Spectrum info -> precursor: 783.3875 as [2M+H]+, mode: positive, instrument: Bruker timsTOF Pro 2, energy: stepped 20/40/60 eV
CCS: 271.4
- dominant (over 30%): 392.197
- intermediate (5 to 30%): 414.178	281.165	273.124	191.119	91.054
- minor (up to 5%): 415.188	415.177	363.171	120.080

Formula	C23H25N3O3
Precursor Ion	C46H51N6O6+
Diagnostic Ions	91.054 = benzyl/tropylium
Smiles	c1ccccc1CN1CC(C(=O)Nc2ccc(N3CCCC3=O)c(C)c2)CC1=O
